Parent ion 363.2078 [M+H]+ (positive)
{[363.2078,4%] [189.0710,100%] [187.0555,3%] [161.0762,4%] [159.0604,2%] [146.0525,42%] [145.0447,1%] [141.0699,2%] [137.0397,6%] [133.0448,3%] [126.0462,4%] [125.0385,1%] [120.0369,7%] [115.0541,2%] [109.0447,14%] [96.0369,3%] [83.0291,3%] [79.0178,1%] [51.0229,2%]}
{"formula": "C20H27FN2O3", "fragments": "189.0710 C12H10FO+, 161.0762 C11H10F+, 146.0525 C10H7F+, 126.0462 C10H6+, 109.0447 C7H6F+", "diagnostic_ions": "109.0447 = fluorobenzyl", "smiles": "Cc1cc(F)ccc1-c1ccc(CNCC(C)(O)CN2CCOCC2)o1", "name": "1-({[5-(4-fluoro-2-methylphenyl)furan-2-yl]methyl}amino)-2-methyl-3-(morpholin-4-yl)propan-2-ol", "instrument": "Orbitrap ID-X, MSn scans merged into one pseudo-MS2", "collision_energy": "merged NCE 15/20/40/60"}
